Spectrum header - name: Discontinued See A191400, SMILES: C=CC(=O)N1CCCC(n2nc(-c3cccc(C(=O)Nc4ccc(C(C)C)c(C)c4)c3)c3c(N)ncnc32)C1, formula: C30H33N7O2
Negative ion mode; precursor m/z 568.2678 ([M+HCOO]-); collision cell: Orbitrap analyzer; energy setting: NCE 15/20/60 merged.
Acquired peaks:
> 58.031 24;
> 183.067 145 = C10H7N4-;
> 209.070 32;
> 210.078 516;
> 347.161 49 = C19H19N6O-;
> 358.166 442;
> 385.177 114 = C22H21N6O-;
> 522.260 999 = C30H32N7O2-
